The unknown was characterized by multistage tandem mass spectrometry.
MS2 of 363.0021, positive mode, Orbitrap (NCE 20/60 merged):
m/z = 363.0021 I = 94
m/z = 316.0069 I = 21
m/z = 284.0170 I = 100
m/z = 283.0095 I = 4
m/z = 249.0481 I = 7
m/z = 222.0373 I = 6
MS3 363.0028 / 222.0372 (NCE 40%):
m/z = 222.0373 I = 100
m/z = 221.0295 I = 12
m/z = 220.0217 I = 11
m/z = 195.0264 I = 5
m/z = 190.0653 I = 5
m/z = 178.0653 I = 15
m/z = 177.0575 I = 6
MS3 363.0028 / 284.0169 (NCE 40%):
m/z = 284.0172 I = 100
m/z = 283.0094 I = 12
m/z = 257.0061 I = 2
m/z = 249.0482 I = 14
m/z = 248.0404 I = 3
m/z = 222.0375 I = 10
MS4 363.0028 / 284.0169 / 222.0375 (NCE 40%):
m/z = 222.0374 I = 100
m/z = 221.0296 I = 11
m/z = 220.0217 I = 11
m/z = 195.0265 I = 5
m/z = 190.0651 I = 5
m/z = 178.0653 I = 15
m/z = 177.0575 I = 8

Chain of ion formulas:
C16H12ClN2O2S2+, minus CH3O2S gives C15H9ClN2S+
Precursor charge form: [M+H]+
State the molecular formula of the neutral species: C16H11ClN2O2S2
Q: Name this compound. 2-(4-chlorophenyl)imidazo[2,1-b][1,3]benzothiazol-7-yl methyl sulfone
Give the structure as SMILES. CS(=O)(=O)c1ccc2c(c1)sc1nc(-c3ccc(Cl)cc3)cn12
